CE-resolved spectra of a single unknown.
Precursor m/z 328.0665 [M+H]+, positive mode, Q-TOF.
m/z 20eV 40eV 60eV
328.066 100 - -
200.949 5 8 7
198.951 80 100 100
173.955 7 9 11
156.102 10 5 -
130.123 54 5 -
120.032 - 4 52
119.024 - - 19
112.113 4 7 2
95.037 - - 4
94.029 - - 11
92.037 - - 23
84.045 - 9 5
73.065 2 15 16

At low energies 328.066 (C13H19BrN3O2+) dominates the spectrum; 198.951 (C6H4BrN2O+) does so at high energies.
Peak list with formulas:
198.951 C6H4BrN2O+, 156.102 C8H14NO2+, 130.123 C7H16NO+, 120.032 C6H4N2O+, 119.024 C6H3N2O+, 94.029 C5H4NO+, 92.037 C5H4N2+, 73.065 C4H9O+
Which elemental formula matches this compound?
C13H18BrN3O2
Structure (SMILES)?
N(C(=O)N1CC(C)OC(C)(C)C1)c1ccncc1Br
